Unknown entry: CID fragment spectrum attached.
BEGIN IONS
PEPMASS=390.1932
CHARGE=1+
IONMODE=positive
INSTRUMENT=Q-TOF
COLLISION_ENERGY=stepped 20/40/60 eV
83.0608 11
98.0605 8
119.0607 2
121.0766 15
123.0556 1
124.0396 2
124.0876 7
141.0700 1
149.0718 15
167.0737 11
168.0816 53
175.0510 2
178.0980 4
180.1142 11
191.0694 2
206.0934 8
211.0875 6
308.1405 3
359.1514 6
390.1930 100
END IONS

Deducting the [M+H]+ adduct from the precursor gives 390.1932 - 1.0073 = 389.1859 Da.
Candidates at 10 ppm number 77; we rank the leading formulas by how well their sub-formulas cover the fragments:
C22H23N5O2 +1.9 ppm, 99%
C13H25FN9O2P +1.6 ppm, 96%
C19H24FN5O3 -1.0 ppm, 94%
C20H28N3O3P -2.3 ppm, 94%
On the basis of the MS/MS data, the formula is C22H23N5O2 (+1.9 ppm; 14 rings and double bonds).
Proposed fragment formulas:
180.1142 C9H14N3O+, loss of C13H10N2O
168.0816 C12H10N+, loss of C10H14N4O2
167.0737 C12H9N+, loss of C10H15N4O2
149.0718 C8H9N2O+, loss of C14H15N3O
121.0766 C7H9N2+, loss of C15H15N3O2
What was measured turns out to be Cn1ccnc1C1C(C(=O)NCc2ccc(-c3ccncc3)cc2)CC(=O)N1C, i.e. C22H23N5O2.
